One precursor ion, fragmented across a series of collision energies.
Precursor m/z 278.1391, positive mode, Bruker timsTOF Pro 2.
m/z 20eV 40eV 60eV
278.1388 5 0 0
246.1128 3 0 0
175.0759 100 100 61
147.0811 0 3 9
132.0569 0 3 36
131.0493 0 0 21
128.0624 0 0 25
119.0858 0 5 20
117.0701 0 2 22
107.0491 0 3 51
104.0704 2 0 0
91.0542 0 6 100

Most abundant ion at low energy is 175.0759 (C11H11O2+); at high energy it is 91.0542 (C7H7+).
In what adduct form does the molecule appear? [M+H]+
Note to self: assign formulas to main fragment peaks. 175.0759 C11H11O2+, 132.0569 C9H8O+, 131.0493 C9H7O+, 128.0624 C10H8+, 119.0858 C9H11+, 117.0701 C9H9+, 107.0491 C7H7O+, 91.0542 C7H7+
Molecular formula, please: C15H19NO4
Structure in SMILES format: COC(=O)CCNC(=O)c1cc2c(cc1O)CCCC2
